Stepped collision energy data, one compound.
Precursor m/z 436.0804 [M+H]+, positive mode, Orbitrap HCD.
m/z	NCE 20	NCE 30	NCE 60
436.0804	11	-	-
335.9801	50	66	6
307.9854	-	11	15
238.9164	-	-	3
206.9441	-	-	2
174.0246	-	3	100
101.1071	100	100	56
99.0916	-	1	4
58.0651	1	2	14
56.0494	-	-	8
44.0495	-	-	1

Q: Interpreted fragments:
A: 335.9801 C13H11BrN3OS+, 307.9854 C12H11BrN3S+, 101.1071 C5H13N2+, 58.0651 C3H8N+
Q: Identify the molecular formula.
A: C18H22BrN5OS
Q: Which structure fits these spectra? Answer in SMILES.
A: CCc1nc2sc(C(c3cccc(Br)c3)N3CCN(C)CC3)c(O)n2n1
